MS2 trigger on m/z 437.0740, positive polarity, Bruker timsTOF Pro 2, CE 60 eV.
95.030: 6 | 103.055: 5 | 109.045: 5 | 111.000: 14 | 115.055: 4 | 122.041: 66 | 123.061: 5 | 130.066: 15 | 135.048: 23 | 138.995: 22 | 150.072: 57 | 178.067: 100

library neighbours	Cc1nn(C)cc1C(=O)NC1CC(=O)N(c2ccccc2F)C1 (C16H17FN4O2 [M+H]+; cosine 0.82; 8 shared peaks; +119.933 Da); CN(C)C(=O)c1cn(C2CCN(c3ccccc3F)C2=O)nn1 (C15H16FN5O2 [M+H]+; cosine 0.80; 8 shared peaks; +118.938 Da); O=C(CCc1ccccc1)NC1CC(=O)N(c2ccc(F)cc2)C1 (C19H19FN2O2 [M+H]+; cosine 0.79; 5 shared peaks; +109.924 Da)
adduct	[M+H]+
candidate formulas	C20H18ClFN2O4S (+1.7 ppm), C22H16ClF3O4 (-5.0 ppm), C18H18ClN4O5P (-8.3 ppm); 348 CHNOPSFCl formulas within 10 ppm
formula	C20H18ClFN2O4S
fragments	178.067 C10H9FNO+; 150.072 C9H9FN+; 122.041 C7H5FN+; 109.045 C7H6F+; 95.030 C6H4F+
smiles	O=C1CC(NC(=O)C2(S(=O)(=O)c3ccc(Cl)cc3)CC2)CN1c1ccccc1F
